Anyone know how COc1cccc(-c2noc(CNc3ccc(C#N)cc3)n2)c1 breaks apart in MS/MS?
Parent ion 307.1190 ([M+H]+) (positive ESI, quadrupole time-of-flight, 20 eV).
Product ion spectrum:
<mz_array>131.0610 149.0714 177.0662 307.1194</mz_array>
<intensity_array>100 83 15 6</intensity_array>
